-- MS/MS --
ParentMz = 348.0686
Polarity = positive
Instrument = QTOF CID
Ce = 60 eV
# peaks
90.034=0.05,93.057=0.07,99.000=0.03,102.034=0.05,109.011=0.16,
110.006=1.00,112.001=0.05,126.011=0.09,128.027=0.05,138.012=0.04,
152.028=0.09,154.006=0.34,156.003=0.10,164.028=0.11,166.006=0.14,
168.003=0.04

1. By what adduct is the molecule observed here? [M+H]+
2. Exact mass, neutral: 347.0608
3. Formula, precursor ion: C15H15ClN5OS+
4. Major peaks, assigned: 164.028 C7H6N3S+, 154.006 C7H5ClNO+, 152.028 C6H6N3S+
5. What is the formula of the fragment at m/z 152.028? C6H6N3S+
6. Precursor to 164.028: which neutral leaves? C8H9ClN2O
7. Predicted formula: C15H14ClN5OS
8. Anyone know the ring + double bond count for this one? 11
9. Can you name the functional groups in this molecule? amide, aniline nitrogen, benzene ring, thiophene, aryl chloride
10. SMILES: N(C)C(=O)c1ccc(NCc2nc(-c3cccs3)n[nH]2)cc1Cl
